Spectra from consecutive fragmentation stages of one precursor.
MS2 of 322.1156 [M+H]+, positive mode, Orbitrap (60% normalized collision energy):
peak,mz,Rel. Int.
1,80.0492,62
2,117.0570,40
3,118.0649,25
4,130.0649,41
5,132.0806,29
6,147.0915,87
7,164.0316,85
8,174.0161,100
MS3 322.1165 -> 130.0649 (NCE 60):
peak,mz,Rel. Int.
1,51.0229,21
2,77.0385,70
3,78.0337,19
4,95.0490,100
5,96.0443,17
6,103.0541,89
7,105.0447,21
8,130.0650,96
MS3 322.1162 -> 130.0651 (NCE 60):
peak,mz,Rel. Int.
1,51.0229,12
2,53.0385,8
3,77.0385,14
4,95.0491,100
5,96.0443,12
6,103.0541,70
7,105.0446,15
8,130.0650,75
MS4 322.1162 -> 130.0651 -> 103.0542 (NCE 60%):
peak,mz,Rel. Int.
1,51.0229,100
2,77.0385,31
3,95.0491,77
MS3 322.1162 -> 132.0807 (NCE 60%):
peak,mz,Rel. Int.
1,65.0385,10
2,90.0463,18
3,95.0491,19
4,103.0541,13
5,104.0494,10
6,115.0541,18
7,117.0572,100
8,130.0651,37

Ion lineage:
C16H15F3N3O+ -(C7H7F3N2O)-> C9H8N+ -(CHN)-> C8H7+
C16H15F3N3O+ -(C7H5F3N2O)-> C9H10N+
Formula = C16H14F3N3O
Smiles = c1ncccc1C1CCCN1C(=O)c1ccc(C(F)(F)F)nc1
